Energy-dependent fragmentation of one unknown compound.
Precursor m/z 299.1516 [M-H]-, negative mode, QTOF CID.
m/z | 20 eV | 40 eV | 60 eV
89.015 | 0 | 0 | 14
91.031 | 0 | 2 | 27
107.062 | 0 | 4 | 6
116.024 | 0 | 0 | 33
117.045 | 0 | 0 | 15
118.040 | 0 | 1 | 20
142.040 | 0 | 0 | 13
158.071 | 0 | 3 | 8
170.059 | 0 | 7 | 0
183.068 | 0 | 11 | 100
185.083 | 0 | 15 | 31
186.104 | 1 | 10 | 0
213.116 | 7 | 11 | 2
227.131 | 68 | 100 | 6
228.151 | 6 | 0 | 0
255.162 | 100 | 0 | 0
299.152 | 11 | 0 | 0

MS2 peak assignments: 255.162 C15H19N4-; 227.131 C13H15N4-; 213.116 C12H13N4-; 117.045 C7H5N2-; 91.031 C5H3N2-; 89.015 C5HN2-
Which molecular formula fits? C16H20N4O2
Suggested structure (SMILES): CC(C)c1nc(C=Cc2cnn(C(C)C)c2)ncc1C(=O)O
